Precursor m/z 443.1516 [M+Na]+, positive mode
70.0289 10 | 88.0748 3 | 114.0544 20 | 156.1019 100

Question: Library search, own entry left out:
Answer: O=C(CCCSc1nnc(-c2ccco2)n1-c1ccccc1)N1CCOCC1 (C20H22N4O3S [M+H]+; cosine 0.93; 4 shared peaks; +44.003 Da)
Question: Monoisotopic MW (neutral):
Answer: 420.1620
Question: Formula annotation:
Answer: C23H24N4O2S
Question: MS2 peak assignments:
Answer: 156.1019 C8H14NO2+; 114.0544 C5H8NO2+; 70.0289 C3H4NO+
Question: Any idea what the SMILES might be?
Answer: O=C(CCCSc1nnc(-c2ccccc2)c(-c2ccccc2)n1)N1CCOCC1
Question: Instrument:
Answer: Bruker timsTOF Pro 2
Question: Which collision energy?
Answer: 60 eV
Question: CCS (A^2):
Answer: 215.7
